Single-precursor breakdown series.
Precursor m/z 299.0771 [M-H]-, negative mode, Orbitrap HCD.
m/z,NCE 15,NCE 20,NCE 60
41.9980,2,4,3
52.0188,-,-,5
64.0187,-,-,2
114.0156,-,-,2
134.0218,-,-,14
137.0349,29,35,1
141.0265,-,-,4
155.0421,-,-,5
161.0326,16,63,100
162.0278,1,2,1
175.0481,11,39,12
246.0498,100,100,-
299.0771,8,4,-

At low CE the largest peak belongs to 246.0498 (C9H7F3N3O2-); by high CE, 161.0326 (C6H4F3N2-) is largest.
{"fragments": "246.0498 C9H7F3N3O2-; 175.0481 C7H6F3N2-; 161.0326 C6H4F3N2-; 137.0349 C6H5N2O2-", "formula": "C12H11F3N4O2", "smiles": "CN(CCC#N)C(=O)C(=O)Nc1cc(C(F)(F)F)ccn1"}
